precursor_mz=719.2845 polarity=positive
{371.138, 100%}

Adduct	[2M+Na]+
Neutral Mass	348.1474
Formula	C21H20N2O3
Instrument	Bruker timsTOF Pro 2
Collision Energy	20/40/60 eV combined
Ccs	257.2
